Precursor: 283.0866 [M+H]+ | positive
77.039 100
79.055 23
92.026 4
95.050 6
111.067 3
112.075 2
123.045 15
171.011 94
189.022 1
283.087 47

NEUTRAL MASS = 282.0787
FORMULA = C11H14N4O3S
GROUPS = methoxy, sulfonamide, benzene ring
SMILES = CCc1n[nH]c(NS(=O)(=O)c2ccccc2OC)n1
INSTRUMENT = Bruker timsTOF Pro 2
COLLISION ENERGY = stepped 20/40/60 eV
CCS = 159.4
